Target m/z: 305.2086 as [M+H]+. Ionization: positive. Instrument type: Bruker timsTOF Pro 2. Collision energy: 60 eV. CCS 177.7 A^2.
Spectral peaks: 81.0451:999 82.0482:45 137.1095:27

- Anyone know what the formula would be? C15H24N6O
- Give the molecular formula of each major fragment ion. 81.0451 C4H5N2+
- What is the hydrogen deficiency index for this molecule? 7
- Anyone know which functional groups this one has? methoxy; tertiary amine; pyrrolidine; pyrazole
- Structural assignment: COC1CN(Cc2cnn(CC(C)C)c2)CC1c1c[nH]nn1
